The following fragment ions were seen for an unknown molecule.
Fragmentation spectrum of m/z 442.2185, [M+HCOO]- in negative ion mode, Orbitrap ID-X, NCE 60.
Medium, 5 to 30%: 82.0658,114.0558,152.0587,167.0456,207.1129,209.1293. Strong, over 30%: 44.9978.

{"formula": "C19H31N3O6", "smiles": "O(C)C(=O)C1CCCN1C(=O)C(NC(=O)C1OC1C(=O)NCCC)C(C)CC"}
